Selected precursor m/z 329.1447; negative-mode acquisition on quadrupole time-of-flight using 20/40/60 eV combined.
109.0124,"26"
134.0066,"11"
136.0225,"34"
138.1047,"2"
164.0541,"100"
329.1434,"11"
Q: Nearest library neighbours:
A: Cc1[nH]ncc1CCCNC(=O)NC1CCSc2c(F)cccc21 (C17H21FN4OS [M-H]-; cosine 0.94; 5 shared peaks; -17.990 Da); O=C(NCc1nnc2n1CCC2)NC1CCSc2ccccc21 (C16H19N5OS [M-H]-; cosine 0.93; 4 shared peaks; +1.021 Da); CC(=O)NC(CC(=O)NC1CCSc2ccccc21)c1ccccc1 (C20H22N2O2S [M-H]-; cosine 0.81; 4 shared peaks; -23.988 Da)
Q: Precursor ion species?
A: [M-H]-
Q: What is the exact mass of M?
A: 330.1514
Q: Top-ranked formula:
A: C17H22N4OS
Q: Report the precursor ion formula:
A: C17H21N4OS-
Q: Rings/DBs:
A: 9
Q: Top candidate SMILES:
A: Cc1[nH]ncc1CCCNC(=O)NC1CCSc2ccccc21
Q: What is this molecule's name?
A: 1-(3,4-dihydro-2H-1-benzothiopyran-4-yl)-3-[3-(5-methyl-1H-pyrazol-4-yl)propyl]urea
